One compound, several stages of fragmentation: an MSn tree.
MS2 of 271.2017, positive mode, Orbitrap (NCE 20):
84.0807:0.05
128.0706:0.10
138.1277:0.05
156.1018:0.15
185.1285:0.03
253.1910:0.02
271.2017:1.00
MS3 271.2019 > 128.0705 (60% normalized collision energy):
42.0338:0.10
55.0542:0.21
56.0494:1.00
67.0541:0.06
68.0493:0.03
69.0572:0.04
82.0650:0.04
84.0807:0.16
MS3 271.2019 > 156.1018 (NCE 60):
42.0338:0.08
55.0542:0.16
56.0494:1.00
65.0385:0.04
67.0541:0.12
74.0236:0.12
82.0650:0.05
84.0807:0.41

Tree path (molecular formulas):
C14H27N2O3+ -(C8H17NO)-> C6H10NO2+
C14H27N2O3+ -(C6H13NO)-> C8H14NO2+
Give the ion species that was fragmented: [M+H]+. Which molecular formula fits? C14H26N2O3. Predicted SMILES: CCOC(=O)N1CCC(NCC2CCCC2O)CC1.
